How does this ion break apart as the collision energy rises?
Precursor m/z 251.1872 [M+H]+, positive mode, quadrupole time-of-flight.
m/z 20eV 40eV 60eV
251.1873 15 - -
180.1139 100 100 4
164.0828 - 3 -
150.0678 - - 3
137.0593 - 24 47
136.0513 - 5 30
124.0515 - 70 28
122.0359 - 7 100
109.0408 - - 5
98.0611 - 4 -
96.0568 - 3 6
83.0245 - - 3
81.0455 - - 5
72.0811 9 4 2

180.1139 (C9H14N3O+) is most intense at low collision energy but is overtaken by 122.0359 (C5H4N3O+) at high collision energy.
- Product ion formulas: 180.1139 C9H14N3O+; 137.0593 C6H7N3O+; 136.0513 C6H6N3O+; 124.0515 C5H6N3O+; 122.0359 C5H4N3O+
- From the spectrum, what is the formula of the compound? C13H22N4O
- Propose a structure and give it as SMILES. CC(C)Cc1cc(NC(=O)N2CCCC2)n(C)n1
